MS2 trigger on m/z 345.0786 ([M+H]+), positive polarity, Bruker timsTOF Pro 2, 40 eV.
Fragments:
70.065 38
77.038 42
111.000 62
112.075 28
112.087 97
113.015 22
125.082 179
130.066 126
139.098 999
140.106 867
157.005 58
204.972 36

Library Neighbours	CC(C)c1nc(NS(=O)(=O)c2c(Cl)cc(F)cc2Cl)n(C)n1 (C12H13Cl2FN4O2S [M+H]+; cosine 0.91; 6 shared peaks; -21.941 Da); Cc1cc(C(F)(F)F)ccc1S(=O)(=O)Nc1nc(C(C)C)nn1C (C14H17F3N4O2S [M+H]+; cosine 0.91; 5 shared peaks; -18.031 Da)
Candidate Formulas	C13H17ClN4O3S (+1.0 ppm), C14H12F4N4S (-1.6 ppm), C11H8N10O4 (-4.9 ppm); 114 CHNOPSFCl formulas within 10 ppm
Formula	C13H17ClN4O3S
Smiles	COc1cc(Cl)ccc1S(=O)(=O)Nc1nc(C(C)C)nn1C
